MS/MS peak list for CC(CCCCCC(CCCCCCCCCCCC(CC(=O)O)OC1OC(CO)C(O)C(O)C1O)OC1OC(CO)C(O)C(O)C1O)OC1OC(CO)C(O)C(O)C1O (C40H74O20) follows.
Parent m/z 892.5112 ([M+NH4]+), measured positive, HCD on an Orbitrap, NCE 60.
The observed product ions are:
67.0540 (57, C5H7+), 69.0696 (35, C5H9+), 81.0696 (93, C6H9+), 83.0852 (28, C6H11+), 95.0852 (100, C7H11+), 97.1009 (28, C7H13+), 109.1009 (52, C8H13+), 123.1165 (24, C9H15+)
